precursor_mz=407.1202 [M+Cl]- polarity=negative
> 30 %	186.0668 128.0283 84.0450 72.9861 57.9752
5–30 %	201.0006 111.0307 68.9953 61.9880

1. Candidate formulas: C20H24N2O3S (+0.1 ppm), C12H20N8O6 (+0.6 ppm), C10H22F2N8O3S (+1.2 ppm); 49 CHNOPSFCl formulas within 5 ppm
2. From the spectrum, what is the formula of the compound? C20H24N2O3S
3. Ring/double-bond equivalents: 10
4. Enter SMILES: C(C)(CCc1ccccc1)NC(=O)N1CCS(=O)(=O)c2ccccc2C1
5. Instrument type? Orbitrap ID-X
6. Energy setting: NCE 60
